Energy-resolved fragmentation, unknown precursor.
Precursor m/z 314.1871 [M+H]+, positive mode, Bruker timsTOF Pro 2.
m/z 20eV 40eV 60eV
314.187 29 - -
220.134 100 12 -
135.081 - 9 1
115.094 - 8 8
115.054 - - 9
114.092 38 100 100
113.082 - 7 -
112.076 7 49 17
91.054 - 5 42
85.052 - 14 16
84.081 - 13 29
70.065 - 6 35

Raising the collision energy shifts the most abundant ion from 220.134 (C13H18NO2+) to 114.092 (C6H12NO+).
Exercise: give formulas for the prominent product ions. 220.134 C13H18NO2+; 114.092 C6H12NO+; 112.076 C6H10NO+; 91.054 C7H7+; 85.052 C4H7NO+; 84.081 C5H10N+; 70.065 C4H8N+
Which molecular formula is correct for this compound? C18H23N3O2
Which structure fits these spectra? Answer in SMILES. c1ccc(NCc2ccccc2OCCN2CCOCC2)nc1
State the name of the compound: N-({2-[2-(morpholin-4-yl)ethoxy]phenyl}methyl)pyridin-2-amine
